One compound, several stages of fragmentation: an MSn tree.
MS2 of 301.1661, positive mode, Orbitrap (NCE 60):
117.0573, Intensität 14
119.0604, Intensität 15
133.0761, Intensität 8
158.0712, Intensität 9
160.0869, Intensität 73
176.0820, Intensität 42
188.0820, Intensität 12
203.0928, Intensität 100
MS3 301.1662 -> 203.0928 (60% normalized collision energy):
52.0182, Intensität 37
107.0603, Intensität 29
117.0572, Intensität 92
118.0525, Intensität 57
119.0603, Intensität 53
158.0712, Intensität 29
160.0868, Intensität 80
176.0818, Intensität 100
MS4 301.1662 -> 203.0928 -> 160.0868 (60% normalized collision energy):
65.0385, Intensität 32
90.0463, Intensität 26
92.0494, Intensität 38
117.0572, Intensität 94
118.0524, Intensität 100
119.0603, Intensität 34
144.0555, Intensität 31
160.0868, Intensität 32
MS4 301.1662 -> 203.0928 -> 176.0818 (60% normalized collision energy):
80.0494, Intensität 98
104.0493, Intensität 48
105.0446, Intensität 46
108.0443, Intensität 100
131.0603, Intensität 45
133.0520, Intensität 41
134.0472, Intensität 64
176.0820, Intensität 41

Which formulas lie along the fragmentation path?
C16H21N4O2+ -(C6H10O)-> C10H11N4O+ -(CHNO)-> C9H10N3+
C16H21N4O2+ -(C6H10O)-> C10H11N4O+ -(CHN)-> C9H10N3O+
Which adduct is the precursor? [M+H]+
Elemental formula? C16H20N4O2
Resolved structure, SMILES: Cn1cc(-c2cncc(C(=O)NC3CCC(O)CC3)c2)cn1
Compound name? 5-(1-methyl-1H-pyrazol-4-yl)-N-[(1r,4r)-4-hydroxycyclohexyl]pyridine-3-carboxamide
